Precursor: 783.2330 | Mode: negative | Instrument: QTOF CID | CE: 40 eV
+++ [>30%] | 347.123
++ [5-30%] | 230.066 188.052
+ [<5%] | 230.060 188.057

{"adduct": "[2M-H]-", "formula": "C22H20N2O3S", "smiles": "O=C(O)C1CN(C(=O)Cc2csc(Cc3ccccc3)n2)Cc2ccccc21"}
